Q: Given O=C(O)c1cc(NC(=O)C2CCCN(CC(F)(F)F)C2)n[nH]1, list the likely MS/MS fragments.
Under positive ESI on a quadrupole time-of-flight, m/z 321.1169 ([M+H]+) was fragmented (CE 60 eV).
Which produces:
n	m/e	rel_int	Ion
1	76.056	19
2	82.066	7	C5H8N+
3	83.011	21	C2H2F3+
4	92.031	8	C3H4F2N+
5	110.022	93	C3H3F3N+
6	112.038	23	C3H5F3N+
7	124.037	12	C4H5F3N+
8	126.053	100	C4H7F3N+
9	136.015	5
10	138.054	83	C5H7F3N+
11	151.062	5	C6H7N4O+
12	166.085	74	C7H11F3N+
